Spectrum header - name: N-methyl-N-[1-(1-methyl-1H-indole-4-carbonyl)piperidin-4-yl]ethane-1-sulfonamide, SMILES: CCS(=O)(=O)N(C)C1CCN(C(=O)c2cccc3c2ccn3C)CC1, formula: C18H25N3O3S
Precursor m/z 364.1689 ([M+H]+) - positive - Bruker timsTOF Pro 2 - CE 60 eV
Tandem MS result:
major (30-100%): 130.066 [C9H8N+]
moderate (5-30%): 77.039 [C6H5+] 103.055 128.050 [C9H6N+] 158.061 [C10H8NO+]
Collision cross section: 187.0
